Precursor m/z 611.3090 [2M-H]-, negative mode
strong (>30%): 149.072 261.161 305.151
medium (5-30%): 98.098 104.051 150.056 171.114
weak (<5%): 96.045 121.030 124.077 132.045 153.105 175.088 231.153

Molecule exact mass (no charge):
306.1580
Determine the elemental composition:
C16H22N2O4
What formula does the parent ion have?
C32H43N4O8-
Which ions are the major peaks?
305.151 C16H21N2O4-, 261.161 C15H21N2O2-, 149.072 C8H9N2O-
DBE:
7
Which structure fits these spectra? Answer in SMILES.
CCC1CC(NC(=O)NCc2ccc(C(=O)O)cc2)CCO1
MS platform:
Bruker timsTOF Pro 2
CE:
60 eV
Collision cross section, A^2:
251.4
